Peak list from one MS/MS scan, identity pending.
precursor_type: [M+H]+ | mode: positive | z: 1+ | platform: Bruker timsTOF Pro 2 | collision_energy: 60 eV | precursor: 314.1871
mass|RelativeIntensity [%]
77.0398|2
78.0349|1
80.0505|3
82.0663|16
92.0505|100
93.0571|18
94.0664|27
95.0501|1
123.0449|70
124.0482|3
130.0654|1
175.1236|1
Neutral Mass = 313.1790
Precursor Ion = C18H24N3O2+
Fragments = 123.0449 C7H7O2+; 94.0664 C6H8N+; 92.0505 C6H6N+; 82.0663 C5H8N+; 80.0505 C5H6N+
Formula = C18H23N3O2
Rdbe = 9
Groups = amide; tertiary amine; pyridine; piperidine; furan
Smiles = Cc1cc(C)c(C(=O)NC2CCN(Cc3cccnc3)CC2)o1
